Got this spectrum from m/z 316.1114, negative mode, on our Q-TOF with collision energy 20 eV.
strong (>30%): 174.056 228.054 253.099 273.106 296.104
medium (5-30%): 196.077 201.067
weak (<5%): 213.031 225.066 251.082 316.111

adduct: [M-H]-
formula: C16H16FN3O3
precursor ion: C16H15FN3O3-
fragments: 296.104 C16H14N3O3-, 273.106 C15H14FN2O2-, 253.099 C15H13N2O2-, 201.067 C11H9N2O2-, 174.056 C10H8NO2-
neutral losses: FH (hydrogen fluoride) to 296.104; CHNO (isocyanic acid) to 273.106
smiles: C1(C(N)=O)CC(F)CN1C(=O)c1cn(C)c(=O)c2ccccc12
